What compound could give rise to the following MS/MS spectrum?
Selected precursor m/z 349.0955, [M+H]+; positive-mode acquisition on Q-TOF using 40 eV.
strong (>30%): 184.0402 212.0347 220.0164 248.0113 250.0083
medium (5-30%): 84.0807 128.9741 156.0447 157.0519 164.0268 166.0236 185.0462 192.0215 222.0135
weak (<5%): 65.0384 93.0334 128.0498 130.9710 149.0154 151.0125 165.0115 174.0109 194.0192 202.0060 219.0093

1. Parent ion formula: C17H18ClN2O4+
2. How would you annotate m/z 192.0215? C10H7ClNO+
3. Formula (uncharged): C17H17ClN2O4
4. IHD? 10
5. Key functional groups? amide, alcohol, benzene ring, piperidine, furan, aryl chloride
6. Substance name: 5-chloro-N-[3-(3-hydroxypiperidine-1-carbonyl)phenyl]furan-2-carboxamide
7. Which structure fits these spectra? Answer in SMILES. O=C(Nc1cccc(C(=O)N2CCCC(O)C2)c1)c1ccc(Cl)o1
